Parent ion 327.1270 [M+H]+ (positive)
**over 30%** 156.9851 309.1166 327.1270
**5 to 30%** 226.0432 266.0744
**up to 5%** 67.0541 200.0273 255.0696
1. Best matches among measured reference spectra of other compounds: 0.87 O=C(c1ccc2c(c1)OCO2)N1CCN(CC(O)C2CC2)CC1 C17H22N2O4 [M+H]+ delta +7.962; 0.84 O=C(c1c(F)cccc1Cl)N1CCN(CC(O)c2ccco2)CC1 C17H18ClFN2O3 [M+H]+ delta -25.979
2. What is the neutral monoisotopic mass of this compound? 326.1197
3. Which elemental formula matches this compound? C16H20ClFN2O2
4. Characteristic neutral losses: H2O (water) to 309.1166
5. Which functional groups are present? amide, alcohol, tertiary amine, benzene ring, piperazine, aryl fluoride, aryl chloride
6. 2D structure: O=C(c1c(F)cccc1Cl)N1CCN(CC(O)C2CC2)CC1
7. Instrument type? Orbitrap ID-X
8. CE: stepped or merged NCE 20/30/60
